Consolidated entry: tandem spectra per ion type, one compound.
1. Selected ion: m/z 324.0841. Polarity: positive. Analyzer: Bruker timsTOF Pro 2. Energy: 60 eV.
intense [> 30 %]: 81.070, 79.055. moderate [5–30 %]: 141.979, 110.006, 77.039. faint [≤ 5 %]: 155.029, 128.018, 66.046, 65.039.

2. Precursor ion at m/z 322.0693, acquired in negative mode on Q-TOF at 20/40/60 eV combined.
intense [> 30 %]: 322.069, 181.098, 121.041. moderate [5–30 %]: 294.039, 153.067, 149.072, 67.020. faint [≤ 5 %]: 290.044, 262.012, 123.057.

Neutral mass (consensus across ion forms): 323.0768 from 324.0841 as [M+H]+, 323.0766 from 322.0693 as [M-H]-
Q: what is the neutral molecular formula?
C14H17N3O2S2
Fragment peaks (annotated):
from the [M+H]+ precursor, 81.070 C6H9+; 79.055 C6H7+; 77.039 C6H5+; 65.039 C5H5+
Putative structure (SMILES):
COCCC1(C(=O)Nc2nc(-c3ccsc3)ns2)CCC1
